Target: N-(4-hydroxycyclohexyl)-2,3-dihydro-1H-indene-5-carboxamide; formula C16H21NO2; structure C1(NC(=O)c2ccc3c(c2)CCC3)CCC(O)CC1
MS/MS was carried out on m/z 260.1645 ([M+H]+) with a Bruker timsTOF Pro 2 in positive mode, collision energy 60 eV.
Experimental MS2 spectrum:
+++ >30% at m/z 91.0545.
++ 5-30% at m/z 77.0391, 79.0545, 81.0700, 115.0547, 117.0702, 145.0651.
+ <5% at m/z 119.0855.
CCS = 168.1
